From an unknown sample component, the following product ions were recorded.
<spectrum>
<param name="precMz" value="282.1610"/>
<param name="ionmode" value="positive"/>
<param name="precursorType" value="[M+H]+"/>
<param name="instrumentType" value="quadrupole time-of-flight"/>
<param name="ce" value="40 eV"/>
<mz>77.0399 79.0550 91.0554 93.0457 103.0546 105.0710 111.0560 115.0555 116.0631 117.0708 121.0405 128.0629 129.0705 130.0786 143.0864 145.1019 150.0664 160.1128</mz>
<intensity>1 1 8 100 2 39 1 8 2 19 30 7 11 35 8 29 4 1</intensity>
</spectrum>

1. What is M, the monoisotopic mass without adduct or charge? 281.1528
2. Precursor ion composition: C17H20N3O+
3. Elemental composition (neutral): C17H19N3O
4. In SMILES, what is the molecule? Cc1cnc(C(=O)N2CCC(c3ccccc3C)C2)cn1
